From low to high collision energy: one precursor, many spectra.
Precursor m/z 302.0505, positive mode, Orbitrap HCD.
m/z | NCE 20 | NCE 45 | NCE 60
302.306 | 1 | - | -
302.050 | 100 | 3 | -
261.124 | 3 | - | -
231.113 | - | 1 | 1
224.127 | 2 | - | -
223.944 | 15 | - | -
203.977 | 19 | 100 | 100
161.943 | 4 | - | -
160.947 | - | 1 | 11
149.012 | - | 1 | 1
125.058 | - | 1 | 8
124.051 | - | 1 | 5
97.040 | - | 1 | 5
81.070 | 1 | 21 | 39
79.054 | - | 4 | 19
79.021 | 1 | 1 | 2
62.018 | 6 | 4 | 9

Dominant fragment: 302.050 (C11H17BrN3O2+) at low energy, 203.977 (C5H7BrN3O+) at high energy.
ADDUCT: [M+H]+
FRAGMENTS: 203.977 C5H7BrN3O+; 81.070 C6H9+; 79.054 C6H7+
FORMULA: C11H16BrN3O2
SMILES: Cn1ncc(NC2CCC(O)CC2)c(Br)c1=O
